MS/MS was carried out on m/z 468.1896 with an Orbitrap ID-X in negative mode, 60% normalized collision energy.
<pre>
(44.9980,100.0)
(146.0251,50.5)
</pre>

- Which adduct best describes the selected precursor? [M+HCOO]-
- Candidate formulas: C15H31ClN7O3P (-0.1 ppm), C22H25N5O4 (+1.8 ppm), C20H22FN9O (-4.1 ppm), C16H26N9O3P (+4.2 ppm); 59 CHNOPSFCl formulas within 5 ppm
- Elemental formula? C22H25N5O4
- Formula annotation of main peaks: 146.0251 C8H4NO2-
- RDBE: 13
- Tentative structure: C(CC(=O)NCC1CC(=O)N(C)C1c1nccn1C)CN1C(=O)c2ccccc2C1=O
